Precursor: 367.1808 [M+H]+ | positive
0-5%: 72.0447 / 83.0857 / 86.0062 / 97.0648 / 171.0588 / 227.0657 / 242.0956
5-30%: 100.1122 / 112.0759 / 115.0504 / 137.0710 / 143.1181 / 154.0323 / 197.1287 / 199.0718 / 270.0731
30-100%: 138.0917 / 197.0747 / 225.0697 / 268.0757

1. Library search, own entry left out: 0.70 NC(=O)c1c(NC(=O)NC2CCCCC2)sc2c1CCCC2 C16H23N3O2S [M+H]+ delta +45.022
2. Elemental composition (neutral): C17H26N4O3S
3. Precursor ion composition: C17H27N4O3S+
4. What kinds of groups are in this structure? amide, imide, urea, thioether, pyrimidine
5. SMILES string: CCCc1cc(O)nc(SC(C)C(=O)NC(=O)NC2CCCCC2)n1
6. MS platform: Bruker timsTOF Pro 2
7. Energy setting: stepped 20/40/60 eV
8. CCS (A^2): 193.2
